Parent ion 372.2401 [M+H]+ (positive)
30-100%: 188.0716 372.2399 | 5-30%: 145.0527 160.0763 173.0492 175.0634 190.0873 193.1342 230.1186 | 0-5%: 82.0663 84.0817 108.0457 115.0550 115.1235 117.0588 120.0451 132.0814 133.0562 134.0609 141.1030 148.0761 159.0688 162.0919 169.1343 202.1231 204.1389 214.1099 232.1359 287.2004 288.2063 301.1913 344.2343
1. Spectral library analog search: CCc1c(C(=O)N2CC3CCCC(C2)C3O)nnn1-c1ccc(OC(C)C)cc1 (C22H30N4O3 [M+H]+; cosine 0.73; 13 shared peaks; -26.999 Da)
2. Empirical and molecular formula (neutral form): C20H29N5O2
3. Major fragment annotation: 145.0527 C7H5N4+, 141.1030 C7H13N2O+, 115.1235 C6H15N2+, 108.0457 C6H6NO+
4. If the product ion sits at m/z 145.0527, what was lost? C13H25NO2
5. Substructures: amide, secondary amine, benzene ring, pyrrolidine
6. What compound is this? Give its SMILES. CCc1c(C(=O)N2CCC(CNC)C2)nnn1-c1ccc(OC(C)C)cc1
7. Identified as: [(1-{5-ethyl-1-[4-(propan-2-yloxy)phenyl]-1H-1,2,3-triazole-4-carbonyl}pyrrolidin-3-yl)methyl](methyl)amine
8. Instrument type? Bruker timsTOF Pro 2
9. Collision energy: stepped 20/40/60 eV
10. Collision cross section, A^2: 202.8
